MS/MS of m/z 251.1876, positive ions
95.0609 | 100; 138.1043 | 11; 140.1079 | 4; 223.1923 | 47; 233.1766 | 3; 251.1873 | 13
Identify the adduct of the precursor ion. [M+H]+. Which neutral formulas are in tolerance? C10H23FN4O2 (-0.7 ppm), C11H27N2O2P (-2.8 ppm), C13H22N4O (+3.8 ppm), C10H26N4OS (-9.6 ppm); 6 CHNOPSFCl formulas within 10 ppm. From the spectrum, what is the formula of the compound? C13H22N4O. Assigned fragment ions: 223.1923 C12H23N4+, 138.1043 C7H12N3+, 95.0609 C5H7N2+. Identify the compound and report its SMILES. CCCC1(C)C(=O)NCCN1Cc1ccn(C)n1. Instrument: Bruker timsTOF Pro 2. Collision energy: 20/40/60 eV combined. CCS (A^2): 156.9.
